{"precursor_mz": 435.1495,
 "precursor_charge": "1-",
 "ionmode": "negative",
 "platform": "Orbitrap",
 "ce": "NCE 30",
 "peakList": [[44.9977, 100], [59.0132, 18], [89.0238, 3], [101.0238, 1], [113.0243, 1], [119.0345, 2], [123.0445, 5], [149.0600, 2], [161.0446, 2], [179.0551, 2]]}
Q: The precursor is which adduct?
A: [M+HCOO]-
Q: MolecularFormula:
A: C17H26O10
Q: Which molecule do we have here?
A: reptoside
Q: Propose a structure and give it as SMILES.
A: CC(=O)OC1(C)CCC2(O)C=COC(OC3OC(CO)C(O)C(O)C3O)C21
Q: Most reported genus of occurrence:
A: Ajuga
